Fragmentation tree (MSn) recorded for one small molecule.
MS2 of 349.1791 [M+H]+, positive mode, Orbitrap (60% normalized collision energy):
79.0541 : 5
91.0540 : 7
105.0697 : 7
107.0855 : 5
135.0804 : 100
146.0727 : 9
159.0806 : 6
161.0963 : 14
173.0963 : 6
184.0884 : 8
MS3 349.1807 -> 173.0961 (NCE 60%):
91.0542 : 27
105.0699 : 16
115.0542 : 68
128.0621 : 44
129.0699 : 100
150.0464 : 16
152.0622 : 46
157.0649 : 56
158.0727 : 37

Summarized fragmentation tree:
C23H25O3+ -(C11H12O2)-> C12H13O+
Q: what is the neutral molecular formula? C23H24O3
Structure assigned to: Pentagamavunon-1
Please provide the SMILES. Cc1cc(C=C2CCC(=Cc3cc(C)c(O)c(C)c3)C2=O)cc(C)c1O
